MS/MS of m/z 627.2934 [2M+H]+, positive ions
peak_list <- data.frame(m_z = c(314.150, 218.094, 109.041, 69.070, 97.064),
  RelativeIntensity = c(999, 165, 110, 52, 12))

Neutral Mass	313.1426
Formula	C17H19N3O3
Fragments	314.150 C17H20N3O3+; 218.094 C11H12N3O2+; 109.041 C5H5N2O+; 69.070 C5H9+
Smiles	Cn1cc(C(=O)Nc2ccc(OC(=O)C3CCCC3)cc2)cn1
Name	4-(1-methyl-1H-pyrazole-4-amido)phenyl cyclopentanecarboxylate
Instrument	Bruker timsTOF Pro 2
Collision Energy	20/40/60 eV combined
Ccs	257.8
